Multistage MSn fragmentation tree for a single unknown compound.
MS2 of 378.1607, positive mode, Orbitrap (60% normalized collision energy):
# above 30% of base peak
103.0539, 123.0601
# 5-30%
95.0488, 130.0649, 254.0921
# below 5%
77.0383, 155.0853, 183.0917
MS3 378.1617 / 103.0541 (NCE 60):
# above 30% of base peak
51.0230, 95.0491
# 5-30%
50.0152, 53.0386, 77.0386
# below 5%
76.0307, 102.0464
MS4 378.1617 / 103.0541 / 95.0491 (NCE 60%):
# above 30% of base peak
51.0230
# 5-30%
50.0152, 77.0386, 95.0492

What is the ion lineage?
C22H21FN3O2+, minus C14H14FN3O2 gives C8H7+
1. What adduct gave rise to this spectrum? [M+H]+
2. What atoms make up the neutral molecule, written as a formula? C22H20FN3O2
3. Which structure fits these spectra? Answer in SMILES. C1(=O)C(NCCc2ccc(F)cc2)=C(c2c(C)[nH]c3ccccc23)C(=O)N1C
4. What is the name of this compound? IM-12
